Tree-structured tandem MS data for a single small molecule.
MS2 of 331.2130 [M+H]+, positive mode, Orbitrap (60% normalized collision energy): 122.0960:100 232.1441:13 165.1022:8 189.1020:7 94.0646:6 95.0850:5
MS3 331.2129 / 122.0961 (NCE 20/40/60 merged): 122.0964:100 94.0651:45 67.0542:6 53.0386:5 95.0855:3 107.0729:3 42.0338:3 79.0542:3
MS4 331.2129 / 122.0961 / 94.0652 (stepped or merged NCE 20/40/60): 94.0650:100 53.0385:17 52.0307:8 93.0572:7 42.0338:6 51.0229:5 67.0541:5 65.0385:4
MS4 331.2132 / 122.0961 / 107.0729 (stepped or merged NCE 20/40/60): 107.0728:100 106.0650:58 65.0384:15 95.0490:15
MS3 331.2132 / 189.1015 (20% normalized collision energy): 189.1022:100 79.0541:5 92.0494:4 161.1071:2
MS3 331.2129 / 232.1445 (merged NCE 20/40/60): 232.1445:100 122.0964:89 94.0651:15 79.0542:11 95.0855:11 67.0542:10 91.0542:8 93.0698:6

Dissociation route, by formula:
C18H27N4O2+, minus C10H15N3O2 gives C8H12N+, minus C2H4 gives C6H8N+
C18H27N4O2+, minus C10H15N3O2 gives C8H12N+, minus CH3 gives C7H9N+
C18H27N4O2+, minus C7H14N2O gives C11H13N2O+
C18H27N4O2+, minus C5H9NO gives C13H18N3O+
FORMULA	C18H26N4O2
SMILES	O=C(CN1CC2CCCC2(c2nnc(C3CC3)o2)C1)NCC1CC1
